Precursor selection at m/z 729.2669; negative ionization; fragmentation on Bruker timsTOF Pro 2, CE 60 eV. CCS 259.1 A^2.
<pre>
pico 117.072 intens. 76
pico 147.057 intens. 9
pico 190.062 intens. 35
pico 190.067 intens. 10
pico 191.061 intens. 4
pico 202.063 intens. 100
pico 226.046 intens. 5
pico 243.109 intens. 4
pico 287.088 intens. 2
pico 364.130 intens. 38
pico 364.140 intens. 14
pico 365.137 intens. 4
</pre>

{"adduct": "[2M-H]-", "neutral_mass": "365.1376", "formula": "C20H19N3O4", "precursor_ion": "C40H37N6O8-", "smiles": "Cn1c(=O)[nH]c2ccc(C(=O)N3CC(C(=O)O)C(c4ccccc4)C3)cc21"}
